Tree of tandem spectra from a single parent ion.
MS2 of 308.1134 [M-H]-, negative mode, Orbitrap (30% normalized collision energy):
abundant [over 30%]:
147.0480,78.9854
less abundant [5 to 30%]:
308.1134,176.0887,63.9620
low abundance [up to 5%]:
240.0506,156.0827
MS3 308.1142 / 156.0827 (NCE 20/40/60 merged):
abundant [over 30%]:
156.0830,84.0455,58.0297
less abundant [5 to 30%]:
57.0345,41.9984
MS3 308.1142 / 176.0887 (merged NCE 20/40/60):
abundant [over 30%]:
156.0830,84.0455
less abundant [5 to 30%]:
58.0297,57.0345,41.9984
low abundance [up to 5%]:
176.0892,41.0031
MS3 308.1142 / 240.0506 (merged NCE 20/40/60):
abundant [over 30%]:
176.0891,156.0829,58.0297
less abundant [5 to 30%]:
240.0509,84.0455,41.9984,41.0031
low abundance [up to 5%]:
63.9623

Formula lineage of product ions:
C13H20F2NO3S-, minus C5H9FO2S gives C8H11FNO-
C13H20F2NO3S-, minus C5H8O2S gives C8H12F2NO-
1. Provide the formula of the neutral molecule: C13H21F2NO3S
2. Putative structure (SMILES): O=C(CS(=O)(=O)C1CCCC1)NC1CCC(F)(F)CC1
